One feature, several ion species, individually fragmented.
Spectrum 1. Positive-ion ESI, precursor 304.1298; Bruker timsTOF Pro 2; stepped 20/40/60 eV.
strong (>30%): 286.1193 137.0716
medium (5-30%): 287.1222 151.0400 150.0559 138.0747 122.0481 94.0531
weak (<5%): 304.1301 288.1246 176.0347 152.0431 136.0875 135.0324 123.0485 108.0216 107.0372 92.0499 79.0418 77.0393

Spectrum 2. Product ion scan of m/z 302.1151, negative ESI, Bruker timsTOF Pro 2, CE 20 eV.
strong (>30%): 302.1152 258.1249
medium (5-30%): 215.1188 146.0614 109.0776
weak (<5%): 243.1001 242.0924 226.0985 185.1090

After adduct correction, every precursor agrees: 303.1225 from 304.1298 as [M+H]+; 303.1224 from 302.1151 as [M-H]-.
{"formula": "C15H17N3O4", "fragments": "from the [M-H]- precursor, 258.1249 C14H16N3O2-, 242.0924 C13H12N3O2-, 109.0776 C6H9N2-", "smiles": "O=C(Nc1ccc(C(=O)O)c(OC)c1)c1cc(C(C)C)[nH]n1"}
